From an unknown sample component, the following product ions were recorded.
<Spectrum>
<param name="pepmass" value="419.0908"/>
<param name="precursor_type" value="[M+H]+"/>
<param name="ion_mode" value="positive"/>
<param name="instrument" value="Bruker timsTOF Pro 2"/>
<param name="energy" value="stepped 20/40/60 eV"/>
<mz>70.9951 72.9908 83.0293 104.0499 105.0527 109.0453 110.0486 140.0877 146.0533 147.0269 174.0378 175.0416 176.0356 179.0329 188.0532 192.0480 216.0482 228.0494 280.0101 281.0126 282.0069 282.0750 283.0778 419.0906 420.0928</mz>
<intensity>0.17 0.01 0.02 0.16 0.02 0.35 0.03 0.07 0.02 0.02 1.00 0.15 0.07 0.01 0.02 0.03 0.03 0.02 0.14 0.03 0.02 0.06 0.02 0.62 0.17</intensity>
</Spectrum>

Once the [M+H]+ adduct is accounted for, M = 419.0908 - 1.0073 = 418.0835 Da.
Accurate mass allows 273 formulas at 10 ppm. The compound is C20H19FN2O3S2 (+3.4 ppm, 12 rings plus double bonds).
Interpreting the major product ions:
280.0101 C12H10NO3S2+, loss of C8H10FN
192.0480 C10H10NOS+, loss of C10H10FNO2S
140.0877 C8H11FN+, loss of C12H9NO3S2
109.0453 C7H6F+, loss of C13H14N2O3S2; fluorobenzyl
104.0499 C7H6N+, loss of C13H14FNO3S2
Substructure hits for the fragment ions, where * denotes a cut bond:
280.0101 *C(=O)CS(=O)(=O)Cc1csc(-c2ccccc2)n1
140.0877 *N(C)Cc1ccccc1F
109.0453 *Cc1ccccc1F
The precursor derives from N-[(2-fluorophenyl)methyl]-N-methyl-2-[(2-phenyl-1,3-thiazol-4-yl)methanesulfonyl]acetamide (C20H19FN2O3S2), SMILES CN(Cc1ccccc1F)C(=O)CS(=O)(=O)Cc1csc(-c2ccccc2)n1.
